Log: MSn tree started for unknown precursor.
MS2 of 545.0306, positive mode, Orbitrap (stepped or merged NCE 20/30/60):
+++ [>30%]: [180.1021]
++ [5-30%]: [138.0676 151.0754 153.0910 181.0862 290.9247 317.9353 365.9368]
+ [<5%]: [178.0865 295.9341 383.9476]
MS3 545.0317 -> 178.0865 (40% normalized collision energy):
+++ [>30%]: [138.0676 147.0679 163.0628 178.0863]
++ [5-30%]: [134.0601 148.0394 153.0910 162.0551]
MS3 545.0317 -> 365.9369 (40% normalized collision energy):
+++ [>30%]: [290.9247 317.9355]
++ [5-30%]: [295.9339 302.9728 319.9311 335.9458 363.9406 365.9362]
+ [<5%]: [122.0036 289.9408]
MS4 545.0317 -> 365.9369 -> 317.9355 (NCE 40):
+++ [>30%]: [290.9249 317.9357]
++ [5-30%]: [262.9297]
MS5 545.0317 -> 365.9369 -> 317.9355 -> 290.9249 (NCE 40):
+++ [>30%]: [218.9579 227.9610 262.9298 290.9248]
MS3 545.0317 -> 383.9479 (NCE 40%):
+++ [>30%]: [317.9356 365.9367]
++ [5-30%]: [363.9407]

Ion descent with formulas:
C23H18Cl2F3N2O4S+ -(C13H6Cl2F3NO2S)-> C10H12NO2+
C23H18Cl2F3N2O4S+ -(C10H13NO2)-> C13H5Cl2F3NO2S+ -(CHFO)-> C12H4Cl2F2NOS+ -(CHN)-> C11H3Cl2F2OS+
Adduct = [M+H]+
Formula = C23H17Cl2F3N2O4S
Smiles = COc1cc2c(cc1OC)CN(C(=O)c1c(Sc3c(Cl)cccc3Cl)cc(C(F)(F)F)[nH]c1=O)C2
